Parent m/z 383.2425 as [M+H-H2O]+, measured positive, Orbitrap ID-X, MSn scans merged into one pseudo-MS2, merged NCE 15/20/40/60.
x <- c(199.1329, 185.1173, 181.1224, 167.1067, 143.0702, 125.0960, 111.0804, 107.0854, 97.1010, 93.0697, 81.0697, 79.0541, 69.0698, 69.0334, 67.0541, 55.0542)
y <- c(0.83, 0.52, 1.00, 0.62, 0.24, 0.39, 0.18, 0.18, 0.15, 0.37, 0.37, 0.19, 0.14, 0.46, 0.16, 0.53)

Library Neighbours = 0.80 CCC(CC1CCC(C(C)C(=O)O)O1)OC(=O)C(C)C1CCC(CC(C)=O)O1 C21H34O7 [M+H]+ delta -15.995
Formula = C21H36O7
Precursor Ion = C21H35O6+
Fragments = 199.1329 C11H19O3+; 181.1224 C11H17O2+; 167.1067 C10H15O2+
Rdbe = 4
Class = Organic acids and derivatives > Carboxylic acids and derivatives > Dicarboxylic acids and derivatives
Np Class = Polyketides / Polyethers
Smiles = C1(C(C)C(=O)O)CCC(CC(C)OC(=O)C(C)C2CCC(CC(O)CC)O2)O1
Name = Bonactin
